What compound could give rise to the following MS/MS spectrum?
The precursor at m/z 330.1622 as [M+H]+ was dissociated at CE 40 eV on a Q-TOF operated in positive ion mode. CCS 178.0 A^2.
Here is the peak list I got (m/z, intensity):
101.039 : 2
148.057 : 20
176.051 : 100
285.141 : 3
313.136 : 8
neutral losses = H3N (ammonia) to 313.136
formula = C18H20FN3O2
smiles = NC(=O)C12CCCC1CN(Cc1ccc(-c3ncco3)cc1F)C2
name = rac-(3aR,6aR)-2-{[2-fluoro-4-(1,3-oxazol-2-yl)phenyl]methyl}-octahydrocyclopenta[c]pyrrole-3a-carboxamide
